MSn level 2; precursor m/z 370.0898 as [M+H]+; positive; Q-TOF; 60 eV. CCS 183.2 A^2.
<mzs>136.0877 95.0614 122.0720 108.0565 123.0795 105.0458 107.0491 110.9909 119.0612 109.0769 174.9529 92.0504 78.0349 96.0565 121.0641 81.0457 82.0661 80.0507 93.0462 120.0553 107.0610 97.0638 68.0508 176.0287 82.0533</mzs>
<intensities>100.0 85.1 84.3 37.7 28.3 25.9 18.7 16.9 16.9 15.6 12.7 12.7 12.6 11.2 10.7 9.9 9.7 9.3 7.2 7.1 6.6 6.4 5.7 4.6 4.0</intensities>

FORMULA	C15H19N3O4S2
SMILES	CC(C)Cn1ncc(NS(=O)(=O)c2cc(C(=O)O)cs2)c1C1CC1
